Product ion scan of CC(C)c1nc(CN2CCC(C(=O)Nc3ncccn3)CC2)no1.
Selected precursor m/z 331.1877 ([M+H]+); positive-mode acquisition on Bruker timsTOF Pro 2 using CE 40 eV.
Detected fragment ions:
ms2 = [(96.0810, 100.0), (124.0762, 97.6), (219.1241, 45.1), (112.0758, 24.9), (108.0563, 20.2), (176.0828, 19.8), (84.0795, 9.1), (94.0638, 7.3), (188.0835, 6.6), (207.1622, 6.4), (110.0974, 6.2), (236.1348, 4.3), (67.0546, 4.1), (122.0672, 4.1), (207.1572, 2.5), (65.0398, 2.3), (160.0853, 2.0), (98.0608, 2.0)]
Ion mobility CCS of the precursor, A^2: 182.3
